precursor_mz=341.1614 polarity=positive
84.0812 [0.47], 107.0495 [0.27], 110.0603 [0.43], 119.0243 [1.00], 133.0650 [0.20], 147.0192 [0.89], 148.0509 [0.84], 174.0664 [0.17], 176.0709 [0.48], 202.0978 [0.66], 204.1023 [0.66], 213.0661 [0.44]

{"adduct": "[M+H]+", "formula": "C18H20N4O3", "fragments": "213.0661 C12H9N2O2+, 204.1023 C12H14NO2+, 202.0978 C11H12N3O+, 176.0709 C10H10NO2+, 148.0509 C7H6N3O+, 147.0192 C7H3N2O2+, 119.0243 C6H3N2O+, 84.0812 C5H10N+", "smiles": "NC(=O)c1ccc(NC(=O)N2CCC(Oc3ccccc3)CC2)cn1", "instrument": "Bruker timsTOF Pro 2", "collision_energy": "40 eV", "ccs": "192.9"}
